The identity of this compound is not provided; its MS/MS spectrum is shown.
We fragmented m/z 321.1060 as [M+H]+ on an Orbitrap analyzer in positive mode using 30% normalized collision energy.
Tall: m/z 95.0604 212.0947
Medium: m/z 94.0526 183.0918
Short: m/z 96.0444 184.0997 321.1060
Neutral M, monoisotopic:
320.0983
Any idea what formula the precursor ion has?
C19H17N2OS+
Major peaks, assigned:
212.0947 C13H12N2O+, 183.0918 C12H11N2+, 95.0604 C5H7N2+, 94.0526 C5H6N2+
Ion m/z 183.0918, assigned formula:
C12H11N2+
Assign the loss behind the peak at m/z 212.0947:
C6H5S
Formula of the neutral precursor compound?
C19H16N2OS
How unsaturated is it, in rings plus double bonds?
13
Which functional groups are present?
amide; thioether; benzene ring; pyridine
Which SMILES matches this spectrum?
c1cc(NC(=O)C(Sc2ccccc2)c2ccccc2)ccn1
